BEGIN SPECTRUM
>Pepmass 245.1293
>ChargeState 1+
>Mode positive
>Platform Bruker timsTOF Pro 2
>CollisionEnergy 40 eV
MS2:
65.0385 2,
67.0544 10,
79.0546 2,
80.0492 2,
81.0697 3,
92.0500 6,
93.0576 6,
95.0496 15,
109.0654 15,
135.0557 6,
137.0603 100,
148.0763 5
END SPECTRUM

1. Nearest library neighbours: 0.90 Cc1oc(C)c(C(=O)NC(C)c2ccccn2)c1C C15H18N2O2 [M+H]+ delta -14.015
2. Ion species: [M+H]+
3. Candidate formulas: C7H16N8S (+0.7 ppm), C6H18ClFN6O (+2.3 ppm), C14H16N2O2 (+3.5 ppm), C9H16F4N2O (+8.8 ppm); 12 CHNOPSFCl formulas within 10 ppm
4. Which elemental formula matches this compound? C14H16N2O2
5. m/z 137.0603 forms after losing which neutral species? C6H8N2
6. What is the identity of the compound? 2,4,5-trimethyl-N-[(pyridin-3-yl)methyl]furan-3-carboxamide
7. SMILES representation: Cc1oc(C)c(C(=O)NCc2cccnc2)c1C
